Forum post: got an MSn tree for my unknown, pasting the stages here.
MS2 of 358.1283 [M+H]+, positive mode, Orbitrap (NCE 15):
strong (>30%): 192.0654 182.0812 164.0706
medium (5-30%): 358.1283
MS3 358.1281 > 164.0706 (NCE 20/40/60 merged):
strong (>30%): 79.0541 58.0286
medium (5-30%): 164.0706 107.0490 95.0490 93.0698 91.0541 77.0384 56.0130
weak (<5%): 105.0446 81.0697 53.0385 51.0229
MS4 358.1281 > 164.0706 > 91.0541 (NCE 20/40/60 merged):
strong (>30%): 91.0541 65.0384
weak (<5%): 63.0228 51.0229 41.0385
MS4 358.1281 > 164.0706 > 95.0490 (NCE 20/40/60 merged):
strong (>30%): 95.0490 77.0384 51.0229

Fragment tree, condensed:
C19H20NO6+ -(C10H10O4)-> C9H10NO2+ -(C2H3NO2)-> C7H7+
C19H20NO6+ -(C10H10O4)-> C9H10NO2+ -(C3H3NO)-> C6H7O+
{"formula": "C19H19NO6", "smiles": "COc1ccc(C(=O)COC(=O)CN2C(=O)C3CC=CCC3C2=O)cc1", "name": "2-(4-methoxyphenyl)-2-oxoethyl (1,3-dioxo-1,3,3a,4,7,7a-hexahydro-2H-isoindol-2-yl)acetate"}
